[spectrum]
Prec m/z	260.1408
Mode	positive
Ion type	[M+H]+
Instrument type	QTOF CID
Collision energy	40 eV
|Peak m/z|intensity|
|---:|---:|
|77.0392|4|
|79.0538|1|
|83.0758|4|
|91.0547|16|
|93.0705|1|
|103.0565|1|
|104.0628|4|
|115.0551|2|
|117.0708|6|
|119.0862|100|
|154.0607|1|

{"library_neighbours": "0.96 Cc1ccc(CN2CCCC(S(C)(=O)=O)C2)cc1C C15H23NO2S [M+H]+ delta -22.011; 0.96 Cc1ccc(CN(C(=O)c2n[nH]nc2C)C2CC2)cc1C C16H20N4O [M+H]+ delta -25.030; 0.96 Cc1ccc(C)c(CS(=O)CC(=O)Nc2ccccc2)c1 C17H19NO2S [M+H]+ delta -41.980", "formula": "C14H17N3O2", "fragments": "119.0862 C9H11+, 117.0708 C9H9+, 104.0628 C8H8+, 91.0547 C7H7+, 77.0392 C6H5+", "rdbe": "8", "smiles": "Cc1noc(C(=O)N(C)Cc2c(C)cccc2C)n1", "name": "N-[(2,6-dimethylphenyl)methyl]-N,3-dimethyl-1,2,4-oxadiazole-5-carboxamide"}
